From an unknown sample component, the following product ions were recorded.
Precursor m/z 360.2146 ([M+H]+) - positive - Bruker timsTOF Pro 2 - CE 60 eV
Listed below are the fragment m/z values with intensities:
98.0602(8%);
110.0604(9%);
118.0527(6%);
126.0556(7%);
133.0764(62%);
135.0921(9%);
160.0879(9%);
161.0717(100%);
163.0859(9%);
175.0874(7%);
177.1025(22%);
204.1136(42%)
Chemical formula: C17H25N7O2
Enter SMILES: CCN1C(=O)CC(C(=O)NCCn2cnnc2C)C1c1cnn(C)c1C
